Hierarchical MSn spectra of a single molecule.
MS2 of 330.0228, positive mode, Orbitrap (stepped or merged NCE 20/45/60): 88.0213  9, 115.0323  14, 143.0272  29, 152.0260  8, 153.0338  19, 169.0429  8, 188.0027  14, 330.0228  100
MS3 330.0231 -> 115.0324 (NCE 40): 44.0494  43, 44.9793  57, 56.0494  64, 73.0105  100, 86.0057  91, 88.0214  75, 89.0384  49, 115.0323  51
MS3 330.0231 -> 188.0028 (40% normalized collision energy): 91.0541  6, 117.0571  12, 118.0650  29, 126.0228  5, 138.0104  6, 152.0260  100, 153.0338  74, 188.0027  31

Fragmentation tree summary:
C13H14Cl2N3OS+ -(C9H7Cl2NO)-> C4H7N2S+
C13H14Cl2N3OS+ -(C5H6N2OS)-> C8H8Cl2N+
Q: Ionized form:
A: [M+H]+
Q: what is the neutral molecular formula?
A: C13H13Cl2N3OS
Q: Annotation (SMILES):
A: O=C1CSC(N2CCN(c3ccc(Cl)c(Cl)c3)CC2)=N1
Q: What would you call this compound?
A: 2-[4-(3,4-dichlorophenyl)-1-piperazinyl]-1,3-thiazol-4(5H)-one
